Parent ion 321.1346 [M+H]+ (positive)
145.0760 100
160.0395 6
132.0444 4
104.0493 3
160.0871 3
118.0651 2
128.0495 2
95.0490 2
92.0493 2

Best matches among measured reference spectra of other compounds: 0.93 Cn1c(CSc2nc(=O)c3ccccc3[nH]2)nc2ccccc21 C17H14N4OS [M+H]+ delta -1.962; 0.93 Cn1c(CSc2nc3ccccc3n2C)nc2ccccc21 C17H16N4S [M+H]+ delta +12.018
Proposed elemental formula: C18H16N4O2
RDBE: 13
In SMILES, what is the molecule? Cn1c(CNC(=O)Cc2noc3ccccc23)nc2ccccc21
MS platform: Orbitrap ID-X
Which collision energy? 60% (normalized)
